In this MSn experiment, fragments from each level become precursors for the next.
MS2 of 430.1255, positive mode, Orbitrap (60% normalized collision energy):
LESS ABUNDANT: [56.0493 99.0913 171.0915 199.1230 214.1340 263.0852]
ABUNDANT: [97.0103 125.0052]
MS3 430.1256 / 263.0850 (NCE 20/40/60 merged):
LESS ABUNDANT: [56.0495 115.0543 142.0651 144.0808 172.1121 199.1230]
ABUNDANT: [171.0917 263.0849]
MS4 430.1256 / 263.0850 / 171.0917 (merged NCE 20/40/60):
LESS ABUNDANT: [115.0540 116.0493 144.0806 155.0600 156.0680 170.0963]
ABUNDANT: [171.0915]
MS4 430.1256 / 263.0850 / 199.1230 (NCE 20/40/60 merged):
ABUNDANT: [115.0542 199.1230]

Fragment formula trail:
C21H24N3O3S2+, minus C8H9NOS gives C13H15N2O2S+, minus C2H4O2S gives C11H11N2+
C21H24N3O3S2+, minus C8H9NOS gives C13H15N2O2S+, minus O2S gives C13H15N2+
1. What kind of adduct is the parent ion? [M+H]+
2. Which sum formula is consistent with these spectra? C21H23N3O3S2
3. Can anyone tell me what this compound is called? 1-[4-(4-METHYL-1,1-DIOXIDO-5-PHENYL-3-ISOTHIAZOLYL)-1,4-DIAZEPAN-1-YL]-2-(2-THIENYL)ETHANONE
4. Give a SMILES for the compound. CC1=C(c2ccccc2)S(=O)(=O)N=C1N1CCCN(C(=O)Cc2cccs2)CC1
